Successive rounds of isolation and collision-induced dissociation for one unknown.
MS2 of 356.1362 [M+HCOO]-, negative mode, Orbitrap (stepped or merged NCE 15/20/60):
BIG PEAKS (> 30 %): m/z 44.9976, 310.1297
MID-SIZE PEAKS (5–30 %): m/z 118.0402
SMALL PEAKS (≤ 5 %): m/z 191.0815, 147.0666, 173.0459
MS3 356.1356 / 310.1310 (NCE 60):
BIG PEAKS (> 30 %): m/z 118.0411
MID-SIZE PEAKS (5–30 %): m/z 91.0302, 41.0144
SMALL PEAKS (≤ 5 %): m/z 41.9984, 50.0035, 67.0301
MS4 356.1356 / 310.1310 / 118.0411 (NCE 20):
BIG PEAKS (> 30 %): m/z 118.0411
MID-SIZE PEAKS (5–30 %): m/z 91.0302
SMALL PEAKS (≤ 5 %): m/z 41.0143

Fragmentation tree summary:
C17H18N5O4-, minus CH2O2 gives C16H16N5O2-, minus C10H12N2O2 gives C6H4N3-
Write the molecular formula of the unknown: C16H17N5O2
Which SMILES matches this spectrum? c12ccccn1c(CNC(=O)NCc1ccc(OC)cc1)nn2
